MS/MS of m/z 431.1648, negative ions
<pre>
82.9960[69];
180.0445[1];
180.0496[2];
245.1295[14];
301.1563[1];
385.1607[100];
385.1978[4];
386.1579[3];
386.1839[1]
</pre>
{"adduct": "[M+HCOO]-", "candidate_formulas": "C21H26N2O3S (+0.5 ppm), C13H22N8O6 (+0.9 ppm), C26H23FO2 (-4.2 ppm); 99 CHNOPSFCl formulas within 10 ppm", "formula": "C21H26N2O3S", "fragments": "385.1607 C21H25N2O3S-; 245.1295 C14H17N2O2-; 82.9960 C4H3S-", "rdbe": "10", "smiles": "COc1ccc(C(C)(C)C(=O)N2CCC(NC(=O)c3ccsc3)CC2)cc1", "instrument": "Bruker timsTOF Pro 2", "collision_energy": "40 eV", "ccs": "203.7"}
